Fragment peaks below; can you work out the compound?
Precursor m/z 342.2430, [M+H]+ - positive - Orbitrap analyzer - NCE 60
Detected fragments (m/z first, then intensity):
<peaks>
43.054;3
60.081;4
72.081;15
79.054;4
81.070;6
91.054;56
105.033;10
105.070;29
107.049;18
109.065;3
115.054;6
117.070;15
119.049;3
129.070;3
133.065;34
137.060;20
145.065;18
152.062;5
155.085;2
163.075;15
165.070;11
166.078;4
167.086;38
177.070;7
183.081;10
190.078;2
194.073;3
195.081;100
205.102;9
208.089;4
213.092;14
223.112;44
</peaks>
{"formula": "C22H31NO2", "name": "Desfesoterodine", "smiles": "CC(C)N(CCC(c1ccccc1)c1cc(CO)ccc1O)C(C)C"}
